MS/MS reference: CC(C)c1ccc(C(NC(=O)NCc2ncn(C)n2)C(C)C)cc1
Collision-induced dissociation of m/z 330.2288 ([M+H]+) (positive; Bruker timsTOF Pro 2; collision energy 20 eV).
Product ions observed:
m/z = 96.0563,113.0831,133.1020,156.0891,175.1491
Height = 15,100,11,13,65
assignment = C4H6N3+,C4H9N4+,C10H13+,C5H10N5O+,C13H19+
CCS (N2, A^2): 185.7
